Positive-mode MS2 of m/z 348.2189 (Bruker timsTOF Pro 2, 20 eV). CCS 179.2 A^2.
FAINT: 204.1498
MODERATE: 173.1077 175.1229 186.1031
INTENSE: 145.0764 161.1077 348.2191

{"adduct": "[M+H]+", "neutral_mass": "347.2110", "formula": "C21H25N5", "groups": "tertiary amine, benzene ring, pyridine, pyrrolidine, pyrimidine", "smiles": "Cc1cccc2c(N(C)CC3CCN(C)C3c3cccnc3)ncnc12", "name": "N,8-dimethyl-N-{[(2R,3S)-1-methyl-2-(pyridin-3-yl)pyrrolidin-3-yl]methyl}quinazolin-4-amine"}
